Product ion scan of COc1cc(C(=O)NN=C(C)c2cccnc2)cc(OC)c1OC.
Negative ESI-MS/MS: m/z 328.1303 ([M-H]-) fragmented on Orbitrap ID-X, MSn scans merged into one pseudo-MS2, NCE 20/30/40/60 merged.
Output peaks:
Peak, M/Z, rel_int, ion
1, 82.0060, 1.00, 
2, 110.0010, 0.51, 
3, 125.0244, 0.21, 
4, 137.0238, 0.21, 
5, 137.9958, 0.37, 
6, 153.0190, 0.56, 
7, 180.0422, 0.21, 
8, 268.0360, 0.15, 
9, 280.0725, 0.18, C15H10N3O3-
10, 283.0596, 0.15, 
11, 298.0828, 0.16, C15H12N3O4-
12, 328.1300, 0.79, C17H18N3O4-
